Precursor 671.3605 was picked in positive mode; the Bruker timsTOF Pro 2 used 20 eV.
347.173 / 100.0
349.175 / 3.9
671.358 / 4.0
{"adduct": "[2M+Na]+", "formula": "C17H25FN2O3"}
